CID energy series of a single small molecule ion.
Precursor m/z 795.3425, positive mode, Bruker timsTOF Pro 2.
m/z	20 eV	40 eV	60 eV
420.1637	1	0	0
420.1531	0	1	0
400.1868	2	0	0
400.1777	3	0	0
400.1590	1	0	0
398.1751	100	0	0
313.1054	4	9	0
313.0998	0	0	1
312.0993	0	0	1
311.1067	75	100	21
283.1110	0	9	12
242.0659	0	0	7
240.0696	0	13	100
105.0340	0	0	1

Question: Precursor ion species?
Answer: [2M+H]+
Question: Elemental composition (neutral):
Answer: C18H27N3O5S
Question: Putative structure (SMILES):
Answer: O=S(=O)(c1ccc(C(=O)N(C)CC(=O)N2CCOCC2)cc1)N(CC)CC
